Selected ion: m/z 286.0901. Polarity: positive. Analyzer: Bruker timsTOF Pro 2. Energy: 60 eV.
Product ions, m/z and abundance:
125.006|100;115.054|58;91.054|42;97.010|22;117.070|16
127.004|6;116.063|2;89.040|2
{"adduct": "[M+H-H2O]+", "formula": "C16H17NO3S", "smiles": "c1cc(C(=O)NCC(Cc2ccccc2)C(=O)O)sc1C"}
